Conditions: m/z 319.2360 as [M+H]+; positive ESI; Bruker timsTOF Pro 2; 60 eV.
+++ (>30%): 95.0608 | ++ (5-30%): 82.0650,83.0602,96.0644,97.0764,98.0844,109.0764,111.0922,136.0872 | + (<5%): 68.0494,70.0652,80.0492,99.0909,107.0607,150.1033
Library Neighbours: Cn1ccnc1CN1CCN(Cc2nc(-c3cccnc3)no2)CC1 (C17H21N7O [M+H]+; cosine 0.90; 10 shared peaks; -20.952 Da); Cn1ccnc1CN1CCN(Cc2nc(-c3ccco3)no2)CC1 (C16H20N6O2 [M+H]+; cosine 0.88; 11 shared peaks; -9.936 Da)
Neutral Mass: 318.2280
Candidate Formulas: C15H26N8 (+2.1 ppm), C14H31ClN6 (-3.6 ppm), C19H30N2O2 (-6.3 ppm), C14H30N4O4 (+6.3 ppm); 8 CHNOPSFCl formulas within 10 ppm
Formula: C15H26N8
Precursor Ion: C15H27N8+
Rdbe: 7
Smiles: CCCCn1nnnc1CN1CCN(Cc2nccn2C)CC1
Name: 1-[(1-butyl-1H-1,2,3,4-tetrazol-5-yl)methyl]-4-[(1-methyl-1H-imidazol-2-yl)methyl]piperazine
